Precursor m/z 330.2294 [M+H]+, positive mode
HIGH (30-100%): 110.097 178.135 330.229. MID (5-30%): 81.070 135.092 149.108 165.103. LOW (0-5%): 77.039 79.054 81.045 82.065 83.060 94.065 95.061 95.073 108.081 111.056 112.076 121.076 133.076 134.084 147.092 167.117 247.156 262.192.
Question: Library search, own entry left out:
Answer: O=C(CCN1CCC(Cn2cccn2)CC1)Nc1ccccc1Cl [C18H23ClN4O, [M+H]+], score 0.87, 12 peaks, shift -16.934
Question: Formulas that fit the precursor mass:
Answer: C18H27N5O (+1.7 ppm), C12H29F2N5O3 (-5.2 ppm), C15H31N5OS (-8.5 ppm), C18H32FNOS (+9.9 ppm); 11 CHNOPSFCl formulas within 10 ppm
Question: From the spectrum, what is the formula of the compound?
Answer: C18H27N5O
Question: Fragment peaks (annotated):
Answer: 262.192 C15H24N3O+, 178.135 C10H16N3+, 165.103 C9H13N2O+, 149.108 C9H13N2+, 135.092 C8H11N2+, 110.097 C7H12N+, 81.070 C6H9+, 79.054 C6H7+
Question: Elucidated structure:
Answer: Cn1ccnc1C1OCCC1CN1CCC(Cn2cccn2)CC1
Question: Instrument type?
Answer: Bruker timsTOF Pro 2
Question: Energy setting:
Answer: 20/40/60 eV combined
Question: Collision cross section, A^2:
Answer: 177.0
